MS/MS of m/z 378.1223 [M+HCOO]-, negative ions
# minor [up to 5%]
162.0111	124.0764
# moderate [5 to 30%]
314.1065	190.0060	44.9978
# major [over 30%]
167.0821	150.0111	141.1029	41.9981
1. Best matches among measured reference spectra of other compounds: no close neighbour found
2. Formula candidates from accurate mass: C16H20N3O3P (-0.4 ppm), C17H20ClN3O2 (-0.9 ppm), C8H22ClFN7O2P (-1.3 ppm); 25 CHNOPSFCl formulas within 5 ppm
3. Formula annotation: C17H20ClN3O2
4. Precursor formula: C18H21ClN3O4-
5. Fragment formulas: 314.1065 C17H17ClN3O-; 190.0060 C10H5ClNO-; 167.0821 C8H11N2O2-; 150.0111 C8H5ClN-; 141.1029 C7H13N2O-; 124.0764 C7H10NO-; 41.9981 CNO-
6. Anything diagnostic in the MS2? 41.9981 = cyanate
7. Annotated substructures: amide; benzene ring; indole; aryl chloride
8. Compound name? 1-[2-(6-chloro-1H-indol-1-yl)acetamido]cyclohexane-1-carboxamide
9. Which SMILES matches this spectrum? NC(=O)C1(NC(=O)Cn2ccc3ccc(Cl)cc32)CCCCC1
10. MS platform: Orbitrap ID-X
11. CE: NCE 60%
